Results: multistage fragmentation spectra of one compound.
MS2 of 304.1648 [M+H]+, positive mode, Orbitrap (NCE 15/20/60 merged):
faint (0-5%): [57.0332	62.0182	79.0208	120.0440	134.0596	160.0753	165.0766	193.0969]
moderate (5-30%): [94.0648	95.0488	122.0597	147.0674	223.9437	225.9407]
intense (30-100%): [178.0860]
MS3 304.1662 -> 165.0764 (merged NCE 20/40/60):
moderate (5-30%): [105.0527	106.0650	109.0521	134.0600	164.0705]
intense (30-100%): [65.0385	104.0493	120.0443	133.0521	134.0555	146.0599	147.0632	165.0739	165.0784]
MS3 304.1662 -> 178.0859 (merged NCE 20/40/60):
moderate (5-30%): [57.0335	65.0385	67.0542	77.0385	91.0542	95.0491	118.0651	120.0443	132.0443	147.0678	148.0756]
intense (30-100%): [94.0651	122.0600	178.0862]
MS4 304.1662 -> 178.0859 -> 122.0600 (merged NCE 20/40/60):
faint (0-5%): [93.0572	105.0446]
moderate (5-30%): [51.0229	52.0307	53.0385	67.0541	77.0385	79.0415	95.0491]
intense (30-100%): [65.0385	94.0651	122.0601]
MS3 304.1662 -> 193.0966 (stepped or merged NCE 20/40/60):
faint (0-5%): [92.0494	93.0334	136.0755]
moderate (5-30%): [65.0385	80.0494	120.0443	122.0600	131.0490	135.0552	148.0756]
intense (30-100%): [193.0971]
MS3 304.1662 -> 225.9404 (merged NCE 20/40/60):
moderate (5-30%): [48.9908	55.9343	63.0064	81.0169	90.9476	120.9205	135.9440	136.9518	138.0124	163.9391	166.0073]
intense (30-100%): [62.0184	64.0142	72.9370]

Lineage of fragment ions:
C16H22N3O3+ -(C6H10N2O)-> C10H12NO2+ -(C3H4O)-> C7H8NO+
C16H22N3O3+ -(C6H9NO)-> C10H13N2O2+
- Chemical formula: C16H21N3O3
- Inferred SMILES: CC(C)Cc1noc(CN2CC(CO)Oc3ccccc32)n1
